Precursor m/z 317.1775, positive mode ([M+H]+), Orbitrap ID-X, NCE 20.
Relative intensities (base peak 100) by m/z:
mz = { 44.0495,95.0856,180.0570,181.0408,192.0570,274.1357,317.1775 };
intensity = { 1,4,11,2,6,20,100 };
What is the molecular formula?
C17H21FN4O
Can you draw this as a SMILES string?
CN1CCC2(CCCN2C(=O)c2cc(F)cc3[nH]cnc23)CC1
